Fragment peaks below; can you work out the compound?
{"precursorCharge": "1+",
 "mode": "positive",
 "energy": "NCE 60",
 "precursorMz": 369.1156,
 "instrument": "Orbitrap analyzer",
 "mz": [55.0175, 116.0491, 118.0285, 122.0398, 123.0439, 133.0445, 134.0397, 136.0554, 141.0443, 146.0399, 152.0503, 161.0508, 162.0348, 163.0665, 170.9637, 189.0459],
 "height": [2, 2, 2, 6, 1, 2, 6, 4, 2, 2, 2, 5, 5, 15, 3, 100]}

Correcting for [M+H]+, the parent compound comes out at 369.1156 - 1.0073 = 368.1083 Da.
Of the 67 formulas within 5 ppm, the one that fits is C19H14F2N4O2 (-0.4 ppm, RDBE 14).
Interpreting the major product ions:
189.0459 C10H6FN2O+, loss of C9H9FN2O
163.0665 C9H8FN2+, loss of C10H7FN2O2
162.0348 C9H5FNO+, loss of C10H10FN3O
161.0508 C9H6FN2+, loss of C10H9FN2O2
136.0554 C8H7FN+, loss of C11H8FN3O2
134.0397 C8H5FN+, loss of C11H10FN3O2
122.0398 C7H5FN+, loss of C12H10FN3O2
Bond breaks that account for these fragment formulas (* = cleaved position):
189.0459 *C(=O)c1cnn(-c2ccccc2F)c1
163.0665 *c1cnn(-c2ccccc2F)c1
162.0348 *c1ccc(F)c(NC(=O)C=C)c1
161.0508 *c1cnn(-c2ccccc2F)c1
Structure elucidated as C=CC(=O)Nc1cc(NC(=O)c2cnn(-c3ccccc3F)c2)ccc1F; its formula is C19H14F2N4O2.
